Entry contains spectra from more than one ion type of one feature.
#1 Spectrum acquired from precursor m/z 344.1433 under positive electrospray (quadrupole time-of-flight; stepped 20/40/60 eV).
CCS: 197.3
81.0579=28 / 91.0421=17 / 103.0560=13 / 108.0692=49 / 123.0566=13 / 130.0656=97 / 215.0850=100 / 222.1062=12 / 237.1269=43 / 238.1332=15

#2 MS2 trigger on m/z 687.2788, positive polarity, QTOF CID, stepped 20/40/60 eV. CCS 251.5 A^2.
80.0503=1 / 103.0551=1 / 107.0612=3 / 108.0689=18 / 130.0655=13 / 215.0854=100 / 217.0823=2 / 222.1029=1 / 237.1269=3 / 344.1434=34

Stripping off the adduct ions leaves 343.1360 from 344.1433 as [M+H]+, 343.1358 from 687.2788 as [2M+H]+.
formula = C18H21N3O2S
fragments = from the [2M+H]+ precursor, 130.0655 C9H8N+, 108.0689 C6H8N2+, 107.0612 C6H7N2+
name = N-(3-{[1-(3-cyanophenyl)ethyl]amino}phenyl)propane-1-sulfonamide
smiles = CCCS(=O)(=O)Nc1cccc(NC(C)c2cccc(C#N)c2)c1
